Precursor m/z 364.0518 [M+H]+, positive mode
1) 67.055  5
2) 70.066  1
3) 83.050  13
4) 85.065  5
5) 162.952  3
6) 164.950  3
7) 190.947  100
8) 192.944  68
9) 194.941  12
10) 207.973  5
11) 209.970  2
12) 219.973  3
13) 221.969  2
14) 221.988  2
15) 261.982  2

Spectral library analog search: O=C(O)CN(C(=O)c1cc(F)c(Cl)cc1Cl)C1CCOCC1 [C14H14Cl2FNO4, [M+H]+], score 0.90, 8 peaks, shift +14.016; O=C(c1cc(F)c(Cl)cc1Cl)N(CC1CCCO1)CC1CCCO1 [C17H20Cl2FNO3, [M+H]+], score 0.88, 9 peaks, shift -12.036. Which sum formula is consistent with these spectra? C15H16Cl2FNO4. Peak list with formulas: 207.973 C7H5Cl2FNO+, 190.947 C7H2Cl2FO+, 85.065 C5H9O+, 83.050 C5H7O+, 67.055 C5H7+. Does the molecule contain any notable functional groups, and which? carboxylic acid, amide, benzene ring, aryl fluoride, aryl chloride. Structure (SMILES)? O=C(O)CCN(C(=O)c1cc(F)c(Cl)cc1Cl)C1CCOCC1. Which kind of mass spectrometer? Bruker timsTOF Pro 2. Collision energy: 40 eV. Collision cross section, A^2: 174.1.
